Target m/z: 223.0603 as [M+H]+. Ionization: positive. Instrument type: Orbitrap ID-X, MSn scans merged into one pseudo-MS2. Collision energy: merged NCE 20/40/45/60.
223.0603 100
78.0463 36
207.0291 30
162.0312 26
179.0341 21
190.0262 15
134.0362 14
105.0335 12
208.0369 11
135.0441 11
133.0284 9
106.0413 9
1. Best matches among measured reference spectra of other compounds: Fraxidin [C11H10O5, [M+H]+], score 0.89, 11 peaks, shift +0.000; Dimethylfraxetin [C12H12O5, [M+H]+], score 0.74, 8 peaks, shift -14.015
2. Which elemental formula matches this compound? C11H10O5
3. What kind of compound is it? Coumarins and derivatives / Hydroxycoumarins
4. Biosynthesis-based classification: Shikimates and Phenylpropanoids; Coumarins
5. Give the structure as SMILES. COc1cc2ccc(=O)oc2c(OC)c1O
6. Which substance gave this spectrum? Isofraxidin
7. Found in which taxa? Eleutherococcus senticosus, Artemisia minor and 26 more
